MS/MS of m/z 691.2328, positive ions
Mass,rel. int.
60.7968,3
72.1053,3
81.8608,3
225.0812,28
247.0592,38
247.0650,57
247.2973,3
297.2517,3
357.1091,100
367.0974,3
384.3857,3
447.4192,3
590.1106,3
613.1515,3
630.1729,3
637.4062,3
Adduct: [2M+Na]+
Neutral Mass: 334.1212
Formula: C14H18N6O2S
Fragments: 225.0812 C9H13N4OS+
Groups: amide, tertiary amine, pyrrolidine
Smiles: Cc1nnc(NC(=O)CN2CCCC2c2noc(C3CC3)n2)s1
Instrument: Bruker timsTOF Pro 2
Collision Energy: 40 eV
Ccs: 265.9
